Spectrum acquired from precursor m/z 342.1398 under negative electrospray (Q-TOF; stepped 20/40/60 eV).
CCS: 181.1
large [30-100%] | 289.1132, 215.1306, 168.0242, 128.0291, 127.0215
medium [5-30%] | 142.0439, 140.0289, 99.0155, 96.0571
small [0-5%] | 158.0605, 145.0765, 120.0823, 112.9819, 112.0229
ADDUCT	[M-H]-
CANDIDATE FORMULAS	C17H21N5OS (+1.2 ppm), C12H16F3N9 (-2.9 ppm), C9H25N7O3S2 (+3.1 ppm), C11H26ClN5O3S (+7.5 ppm); 49 CHNOPSFCl formulas within 10 ppm
FORMULA	C17H21N5OS
FRAGMENTS	289.1132 C14H17N4OS-; 168.0242 C6H6N3OS-; 140.0289 C5H6N3S-; 128.0291 C4H6N3S-; 96.0571 C4H6N3-
RDBE	10
GROUPS	amide, nitrile, thioether, benzene ring
SMILES	CCc1nnc(SCC(=O)N(CCC#N)c2ccc(C)c(C)c2)[nH]1
